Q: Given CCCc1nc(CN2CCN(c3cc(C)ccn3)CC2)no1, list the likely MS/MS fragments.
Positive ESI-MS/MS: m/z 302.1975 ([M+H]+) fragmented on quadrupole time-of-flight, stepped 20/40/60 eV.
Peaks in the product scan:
30-100%: 135.0923 [C8H11N2+] 190.1345 [C11H16N3+] 161.1080 [C10H13N2+] 302.1981 [C16H24N5O+] | 5-30%: 92.0502 [C6H6N+] 109.0768 [C6H9N2+] 133.0768 [C8H9N2+] | 0-5%: 146.0841 [C9H10N2+] 159.0924 [C10H11N2+] 82.0661 [C5H8N+] 147.0917 [C9H11N2+] 174.1034 [C10H12N3+] 145.0767 [C9H9N2+] 121.0769 [C7H9N2+] 108.0799
CCS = 179.2
